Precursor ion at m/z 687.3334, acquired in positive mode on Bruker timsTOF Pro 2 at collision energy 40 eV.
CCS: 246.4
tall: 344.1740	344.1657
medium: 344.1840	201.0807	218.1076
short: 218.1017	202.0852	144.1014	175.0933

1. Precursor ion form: [2M+H]+
2. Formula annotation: C17H21N5O3
3. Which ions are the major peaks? 144.1014 C7H14NO2+
4. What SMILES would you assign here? O=C(Nc1cnn(Cc2cccnc2)c1)NC1CCC(C(=O)O)CC1
